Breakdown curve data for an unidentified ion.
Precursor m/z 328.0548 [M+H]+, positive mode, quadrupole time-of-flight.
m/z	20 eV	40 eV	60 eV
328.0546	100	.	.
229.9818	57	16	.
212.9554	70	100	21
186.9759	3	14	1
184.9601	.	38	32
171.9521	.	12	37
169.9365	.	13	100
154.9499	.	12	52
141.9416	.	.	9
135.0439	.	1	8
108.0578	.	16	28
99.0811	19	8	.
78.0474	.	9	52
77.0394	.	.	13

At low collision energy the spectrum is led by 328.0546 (C14H19BrNO3+); at high energy, 169.9365 (C6H3BrO+) takes over.
FORMULA: C14H18BrNO3
SMILES: COc1ccc(Br)c(C(=O)NC2(C)CCCOC2)c1
